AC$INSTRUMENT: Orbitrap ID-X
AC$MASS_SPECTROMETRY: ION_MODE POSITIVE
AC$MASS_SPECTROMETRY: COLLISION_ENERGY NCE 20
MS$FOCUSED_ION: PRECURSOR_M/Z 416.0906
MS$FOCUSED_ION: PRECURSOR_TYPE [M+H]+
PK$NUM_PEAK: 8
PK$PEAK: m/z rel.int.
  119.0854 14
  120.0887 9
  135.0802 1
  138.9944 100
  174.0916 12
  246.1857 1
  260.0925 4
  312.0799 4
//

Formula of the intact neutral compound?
C21H18ClNO6
The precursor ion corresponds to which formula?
C21H19ClNO6+
Main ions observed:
312.0799 C18H15ClNO2+; 260.0925 C14H14NO4+; 174.0916 C11H12NO+; 138.9944 C7H4ClO+
What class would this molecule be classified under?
Benzoylindoles
Putative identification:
acemetacin
SMILES:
COc1ccc2c(c1)c(CC(=O)OCC(=O)O)c(C)n2C(=O)c1ccc(Cl)cc1
